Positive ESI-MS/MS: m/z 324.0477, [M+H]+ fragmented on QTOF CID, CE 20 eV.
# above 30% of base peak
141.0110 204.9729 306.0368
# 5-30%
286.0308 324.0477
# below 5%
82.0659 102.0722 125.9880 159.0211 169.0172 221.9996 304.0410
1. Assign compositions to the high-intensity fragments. 306.0368 C12H14ClFNO3S+, 304.0410 C12H15ClNO4S+, 82.0659 C5H8N+
2. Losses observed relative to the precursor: H2O (water) to 306.0368, FH (hydrogen fluoride) to 304.0410
3. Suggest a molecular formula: C12H15ClFNO4S
4. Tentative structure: COc1ccc(Cl)c(S(=O)(=O)N2CC(F)CC2CO)c1
